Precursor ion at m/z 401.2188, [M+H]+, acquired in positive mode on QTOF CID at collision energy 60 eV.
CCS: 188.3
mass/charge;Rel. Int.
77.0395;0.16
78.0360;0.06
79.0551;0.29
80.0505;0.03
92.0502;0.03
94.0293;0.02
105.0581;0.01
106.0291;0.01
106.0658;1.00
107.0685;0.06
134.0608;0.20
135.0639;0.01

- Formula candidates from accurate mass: C21H28N4O4 (+1.2 ppm), C24H27F3N2 (-2.8 ppm), C15H30F2N4O6 (-4.5 ppm), C16H34F2N4OS2 (-6.7 ppm); 79 CHNOPSFCl formulas within 10 ppm
- Based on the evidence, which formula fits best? C21H28N4O4
- Proposed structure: CCOC1(c2nc(C3CCCO3)no2)CCN(C(=O)c2cccn2C2CC2)CC1
